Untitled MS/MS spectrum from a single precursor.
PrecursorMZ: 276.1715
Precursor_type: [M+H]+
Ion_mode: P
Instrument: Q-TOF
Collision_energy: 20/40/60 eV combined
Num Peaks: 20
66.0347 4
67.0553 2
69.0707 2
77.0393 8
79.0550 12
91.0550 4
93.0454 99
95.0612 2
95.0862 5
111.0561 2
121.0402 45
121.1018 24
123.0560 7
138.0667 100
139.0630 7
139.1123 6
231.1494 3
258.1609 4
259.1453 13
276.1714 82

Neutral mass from [M+H]+: 276.1715 - 1.0073 = 275.1642 Da.
We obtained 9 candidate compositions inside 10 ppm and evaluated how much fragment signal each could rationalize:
C8H21N9S +0.6 ppm, 43%
C15H21N3O2 +3.1 ppm, 100%
C10H22ClN7 +6.2 ppm, 64%
C8H18FN9O +8.7 ppm, 83%
Top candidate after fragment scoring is C15H21N3O2 at +3.1 ppm with RDBE 7.
Annotated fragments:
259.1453 C15H19N2O2+, loss of ammonia (H3N)
139.1123 C9H15O+, loss of C6H7N3O
138.0667 C6H8N3O+, loss of C9H14O
123.0560 C6H7N2O+, loss of C9H15NO
121.1018 C9H13+, loss of C6H9N3O2
121.0402 C6H5N2O+, loss of C9H17NO
93.0454 C5H5N2+, loss of C10H17NO2
79.0550 C6H7+, loss of C9H15N3O2
77.0393 C6H5+, loss of C9H17N3O2
Candidate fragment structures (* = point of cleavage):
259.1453 *C(=O)c1cccc(NC(=O)CCC2CCCCC2)n1
139.1123 *C(=O)CCC1CCCCC1
138.0667 *Nc1cccc(C(N)=O)n1
123.0560 *c1cccc(C(N)=O)n1
Best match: 6-(3-cyclohexylpropanamido)pyridine-2-carboxamide (C15H21N3O2), SMILES NC(=O)c1cccc(NC(=O)CCC2CCCCC2)n1
